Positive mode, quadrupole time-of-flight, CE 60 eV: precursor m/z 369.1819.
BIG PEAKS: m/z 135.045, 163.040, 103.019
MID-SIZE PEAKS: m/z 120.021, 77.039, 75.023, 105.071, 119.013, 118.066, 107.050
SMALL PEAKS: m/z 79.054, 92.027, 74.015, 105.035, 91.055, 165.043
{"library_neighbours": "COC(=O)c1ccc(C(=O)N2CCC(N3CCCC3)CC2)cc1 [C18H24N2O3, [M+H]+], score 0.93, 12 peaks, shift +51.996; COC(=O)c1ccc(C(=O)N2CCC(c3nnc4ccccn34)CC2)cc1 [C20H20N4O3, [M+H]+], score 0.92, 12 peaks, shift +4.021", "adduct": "[M+H]+", "formula": "C21H24N2O4", "precursor_ion": "C21H25N2O4+", "fragments": "163.040 C9H7O3+; 135.045 C8H7O2+; 120.021 C7H4O2+; 103.019 C7H3O+; 77.039 C6H5+", "smiles": "COC(=O)c1ccc(C(=O)NCc2ccccc2CN2CCOCC2)cc1"}
